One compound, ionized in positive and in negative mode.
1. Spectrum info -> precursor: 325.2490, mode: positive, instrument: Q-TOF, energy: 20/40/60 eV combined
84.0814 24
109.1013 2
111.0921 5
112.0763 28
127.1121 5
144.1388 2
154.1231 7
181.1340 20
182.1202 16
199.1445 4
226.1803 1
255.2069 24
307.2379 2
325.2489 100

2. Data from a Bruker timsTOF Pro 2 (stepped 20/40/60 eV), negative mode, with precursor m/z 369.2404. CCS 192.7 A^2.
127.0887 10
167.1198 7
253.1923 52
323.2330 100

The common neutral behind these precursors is 324.2417 from 325.2490 as [M+H]+, 324.2422 from 369.2404 as [M+HCOO]-.
Formula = C18H32N2O3
Fragments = from the [M+HCOO]- precursor, 323.2330 C18H31N2O3-, 253.1923 C14H25N2O2-, 167.1198 C9H15N2O-, 127.0887 C6H11N2O-
Smiles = CCCC(=O)N1CCCC(C(=O)NC(CC)C2CCOCC2)C1
